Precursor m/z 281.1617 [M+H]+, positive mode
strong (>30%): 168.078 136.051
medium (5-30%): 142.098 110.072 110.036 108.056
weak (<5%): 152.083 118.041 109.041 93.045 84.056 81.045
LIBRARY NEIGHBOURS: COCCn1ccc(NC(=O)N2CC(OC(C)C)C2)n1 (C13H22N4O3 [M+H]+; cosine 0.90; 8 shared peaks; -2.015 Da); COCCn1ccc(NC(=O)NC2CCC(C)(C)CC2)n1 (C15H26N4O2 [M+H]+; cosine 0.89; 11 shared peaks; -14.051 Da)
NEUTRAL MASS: 280.1535
CANDIDATE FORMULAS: C11H25N2O4P (-2.7 ppm), C13H20N4O3 (+3.2 ppm), C12H25ClN2O3 (-3.4 ppm), C13H28O2S2 (+4.8 ppm); 13 CHNOPSFCl formulas within 10 ppm
FORMULA: C13H20N4O3
FRAGMENTS: 168.078 C7H10N3O2+, 142.098 C6H12N3O+, 136.051 C6H6N3O+, 118.041 C6H4N3+, 110.072 C5H8N3+, 110.036 C4H4N3O+, 108.056 C5H6N3+, 81.045 C4H5N2+
SMILES: COCCn1ccc(NC(=O)C(=O)NCC2CCC2)n1
INSTRUMENT: Bruker timsTOF Pro 2
COLLISION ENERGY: 40 eV
CCS: 170.8
